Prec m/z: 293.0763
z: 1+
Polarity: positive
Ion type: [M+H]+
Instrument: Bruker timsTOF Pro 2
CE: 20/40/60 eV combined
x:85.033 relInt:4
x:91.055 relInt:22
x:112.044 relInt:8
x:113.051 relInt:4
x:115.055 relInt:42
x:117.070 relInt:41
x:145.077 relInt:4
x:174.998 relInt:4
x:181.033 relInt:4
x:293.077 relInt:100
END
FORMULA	C14H13FN2O2S
PRECURSOR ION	C14H14FN2O2S+
DIAGNOSTIC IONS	91.055 = benzyl/tropylium
SMILES	O=S(=O)(Nc1ccncc1F)c1ccc2c(c1)CCC2
